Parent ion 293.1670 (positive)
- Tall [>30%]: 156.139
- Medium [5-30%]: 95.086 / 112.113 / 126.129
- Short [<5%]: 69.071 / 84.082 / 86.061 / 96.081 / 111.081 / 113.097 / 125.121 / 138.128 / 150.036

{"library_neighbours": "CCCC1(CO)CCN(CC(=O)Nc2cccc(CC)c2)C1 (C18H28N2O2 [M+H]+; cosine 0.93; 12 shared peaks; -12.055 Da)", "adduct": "[M+H]+", "neutral_mass": "292.1587", "formula": "C16H21FN2O2", "smiles": "CCCC1(CO)CCN(Cc2nc3ccc(F)cc3o2)C1", "instrument": "Bruker timsTOF Pro 2", "collision_energy": "40 eV", "ccs": "170.4"}
